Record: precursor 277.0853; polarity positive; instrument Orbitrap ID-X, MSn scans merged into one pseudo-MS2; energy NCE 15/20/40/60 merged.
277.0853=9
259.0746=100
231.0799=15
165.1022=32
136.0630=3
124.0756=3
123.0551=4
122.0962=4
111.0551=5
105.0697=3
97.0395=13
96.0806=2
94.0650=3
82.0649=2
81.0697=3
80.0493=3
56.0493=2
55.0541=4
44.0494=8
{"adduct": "[M+H]+", "candidate_formulas": "C6H12F4N6S (0.0 ppm), C10H16N2O5S (+0.1 ppm), C13H13ClN4O (+0.9 ppm), C12H13N4O2P (+1.5 ppm), C11H9FN6O2 (+3.3 ppm); 20 CHNOPSFCl formulas within 5 ppm", "formula": "C10H16N2O5S", "fragments": "259.0746 C10H15N2O4S+; 231.0799 C9H15N2O3S+; 165.1022 C9H13N2O+; 97.0395 C4H5N2O+; 44.0494 C2H6N+", "neutral_losses": "H2O (water) to 259.0746; CH2O2 (formic acid (or H2O + CO)) to 231.0799", "class": "Organoheterocyclic compounds / Biotin and derivatives", "smiles": "O=C(O)CCCCC1C2NC(=O)NC2CS1(=O)=O", "name": "Biotin sulfone"}
